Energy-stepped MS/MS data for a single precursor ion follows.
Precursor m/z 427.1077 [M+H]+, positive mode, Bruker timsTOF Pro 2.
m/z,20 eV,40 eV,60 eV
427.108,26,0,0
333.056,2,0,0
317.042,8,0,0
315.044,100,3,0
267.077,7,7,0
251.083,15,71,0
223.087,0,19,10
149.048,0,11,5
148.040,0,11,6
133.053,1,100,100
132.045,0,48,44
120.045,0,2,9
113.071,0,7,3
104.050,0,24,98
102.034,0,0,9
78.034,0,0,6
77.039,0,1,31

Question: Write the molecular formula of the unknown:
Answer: C20H18N4O5S
Question: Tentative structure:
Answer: Cc1noc(NS(=O)(=O)c2ccc(NC(=O)COc3ccccc3C#N)cc2)c1C
